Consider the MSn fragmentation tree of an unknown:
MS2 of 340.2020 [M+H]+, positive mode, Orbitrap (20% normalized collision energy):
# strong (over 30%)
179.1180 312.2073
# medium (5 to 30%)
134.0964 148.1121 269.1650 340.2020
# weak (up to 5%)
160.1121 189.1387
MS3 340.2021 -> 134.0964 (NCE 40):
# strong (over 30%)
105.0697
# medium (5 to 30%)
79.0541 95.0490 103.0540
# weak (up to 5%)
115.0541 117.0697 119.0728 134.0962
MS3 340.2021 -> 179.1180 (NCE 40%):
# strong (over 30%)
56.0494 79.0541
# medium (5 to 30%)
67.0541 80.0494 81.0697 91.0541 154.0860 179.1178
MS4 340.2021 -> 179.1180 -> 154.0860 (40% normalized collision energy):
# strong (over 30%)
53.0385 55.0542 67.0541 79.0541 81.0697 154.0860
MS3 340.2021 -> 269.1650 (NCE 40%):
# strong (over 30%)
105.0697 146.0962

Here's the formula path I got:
C20H26N3O2+ -(C11H14N2O2)-> C9H12N+
C20H26N3O2+ -(C10H11NO)-> C10H15N2O+
C20H26N3O2+ -(C3H5NO)-> C17H21N2O+
formula: C20H25N3O2
smiles: O=C1NCCCN(Cc2noc3c2CCCC3)C1Cc1ccccc1
